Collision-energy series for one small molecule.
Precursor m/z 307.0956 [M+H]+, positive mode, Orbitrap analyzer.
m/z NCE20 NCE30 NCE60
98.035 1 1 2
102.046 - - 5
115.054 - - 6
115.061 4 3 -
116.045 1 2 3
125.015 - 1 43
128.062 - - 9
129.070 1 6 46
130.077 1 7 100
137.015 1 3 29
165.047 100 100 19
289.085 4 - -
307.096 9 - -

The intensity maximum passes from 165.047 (C10H10Cl+) at low energy to 130.077 (C10H10+) at high energy.
Q: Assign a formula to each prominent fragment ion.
165.047 C10H10Cl+, 137.015 C8H6Cl+, 130.077 C10H10+, 129.070 C10H9+, 125.015 C7H6Cl+
Candidate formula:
C14H15ClN4O2
Output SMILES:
O=C(NCc1n[nH]c(=O)[nH]1)C1(c2cccc(Cl)c2)CCC1
